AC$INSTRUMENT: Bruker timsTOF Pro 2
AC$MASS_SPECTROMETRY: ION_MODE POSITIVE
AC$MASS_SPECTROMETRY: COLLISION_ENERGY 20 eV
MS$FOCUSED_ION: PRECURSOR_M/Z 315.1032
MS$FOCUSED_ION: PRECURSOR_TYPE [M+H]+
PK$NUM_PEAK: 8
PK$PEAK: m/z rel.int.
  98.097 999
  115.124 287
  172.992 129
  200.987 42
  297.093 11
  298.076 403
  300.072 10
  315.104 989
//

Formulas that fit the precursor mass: C9H17F2N4O4P (+1.2 ppm), C15H20Cl2N2O (+2.1 ppm), C16H23ClS2 (+9.4 ppm); 63 CHNOPSFCl formulas within 10 ppm. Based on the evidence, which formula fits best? C15H20Cl2N2O. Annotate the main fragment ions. 298.076 C15H18Cl2NO+, 200.987 C9H7Cl2O+, 172.992 C8H7Cl2+, 115.124 C6H15N2+, 98.097 C6H12N+. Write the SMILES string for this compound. CC1CC(N)CCN1C(=O)CCc1cccc(Cl)c1Cl.
